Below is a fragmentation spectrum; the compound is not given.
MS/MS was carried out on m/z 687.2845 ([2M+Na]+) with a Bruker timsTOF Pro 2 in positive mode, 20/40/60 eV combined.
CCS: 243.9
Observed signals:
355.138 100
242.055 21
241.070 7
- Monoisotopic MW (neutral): 332.1485
- What's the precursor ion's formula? C32H40N8NaO8+
- Give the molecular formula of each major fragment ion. 355.138 C16H20N4NaO4+; 242.055 C10H9N3NaO3+; 241.070 C10H10N4NaO2+
- Give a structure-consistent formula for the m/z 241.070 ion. C10H10N4NaO2+
- So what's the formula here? C16H20N4O4
- How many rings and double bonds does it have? 9
- Identify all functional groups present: carboxylic acid; amide; pyridine
- Structure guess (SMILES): CCC(C)(CC(=O)O)NC(=O)CCc1nc(-c2ccccn2)no1
- State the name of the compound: 3-methyl-3-{3-[3-(pyridin-2-yl)-1,2,4-oxadiazol-5-yl]propanamido}pentanoic acid
